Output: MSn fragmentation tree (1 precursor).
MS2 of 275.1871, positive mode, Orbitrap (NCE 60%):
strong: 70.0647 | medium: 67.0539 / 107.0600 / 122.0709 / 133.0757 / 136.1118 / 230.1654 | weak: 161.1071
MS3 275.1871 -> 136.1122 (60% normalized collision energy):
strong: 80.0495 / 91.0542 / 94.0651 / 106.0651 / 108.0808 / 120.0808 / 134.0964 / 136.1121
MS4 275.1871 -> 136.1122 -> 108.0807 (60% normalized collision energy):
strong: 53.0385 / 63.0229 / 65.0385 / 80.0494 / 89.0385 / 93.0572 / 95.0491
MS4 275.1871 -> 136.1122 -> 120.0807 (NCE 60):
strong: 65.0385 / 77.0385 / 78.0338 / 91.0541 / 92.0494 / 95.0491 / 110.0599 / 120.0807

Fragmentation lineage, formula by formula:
C15H23N4O+ -(C6H9N3O)-> C9H14N+ -(C2H4)-> C7H10N+
C15H23N4O+ -(C6H9N3O)-> C9H14N+ -(CH4)-> C8H10N+
- Precursor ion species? [M+H]+
- Formula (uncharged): C15H22N4O
- What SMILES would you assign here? NC(=O)c1cc(N2CCC(C3CCCN3)CC2)ccn1
